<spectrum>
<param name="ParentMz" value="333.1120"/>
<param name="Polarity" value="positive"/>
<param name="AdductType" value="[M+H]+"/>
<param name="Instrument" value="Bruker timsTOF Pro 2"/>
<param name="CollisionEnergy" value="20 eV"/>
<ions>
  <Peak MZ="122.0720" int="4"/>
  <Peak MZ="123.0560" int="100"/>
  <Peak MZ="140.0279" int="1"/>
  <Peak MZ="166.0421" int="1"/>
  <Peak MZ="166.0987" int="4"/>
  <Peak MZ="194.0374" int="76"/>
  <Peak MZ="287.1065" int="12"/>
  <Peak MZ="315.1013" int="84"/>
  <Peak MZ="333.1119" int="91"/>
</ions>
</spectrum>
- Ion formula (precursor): C16H18ClN4O2+
- Which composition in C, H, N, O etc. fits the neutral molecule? C16H17ClN4O2
- Substructures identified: amide, lactam, benzene ring, pyrazole, aryl chloride
- 2D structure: Clc1ccc(N2CCC(NC(=O)c3cc(C)n(C)n3)C2=O)cc1
